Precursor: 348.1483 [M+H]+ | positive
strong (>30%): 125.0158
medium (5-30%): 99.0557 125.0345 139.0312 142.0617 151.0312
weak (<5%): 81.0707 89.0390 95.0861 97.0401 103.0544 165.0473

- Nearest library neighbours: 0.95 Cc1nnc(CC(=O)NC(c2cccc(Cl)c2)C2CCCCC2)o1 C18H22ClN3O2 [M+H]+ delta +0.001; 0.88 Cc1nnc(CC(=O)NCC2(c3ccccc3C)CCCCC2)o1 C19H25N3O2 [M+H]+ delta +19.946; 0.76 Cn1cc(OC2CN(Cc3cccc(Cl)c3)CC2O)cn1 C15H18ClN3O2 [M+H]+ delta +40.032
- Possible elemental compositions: C18H22ClN3O2 (+2.8 ppm), C13H27F2NO3S2 (+2.8 ppm), C24H17N3 (-3.5 ppm), C19H25NOS2 (+9.4 ppm); 65 CHNOPSFCl formulas within 10 ppm
- What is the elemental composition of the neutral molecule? C18H22ClN3O2
- Formula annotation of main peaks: 142.0617 C5H8N3O2+; 125.0345 C5H5N2O2+; 125.0158 C7H6Cl+
- Which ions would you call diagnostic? 125.0158 = chlorobenzyl
- Please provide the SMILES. Cc1nnc(CC(=O)NCC2(c3ccccc3Cl)CCCCC2)o1
- MS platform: Bruker timsTOF Pro 2
- Collision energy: 40 eV
- Collision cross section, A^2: 181.8
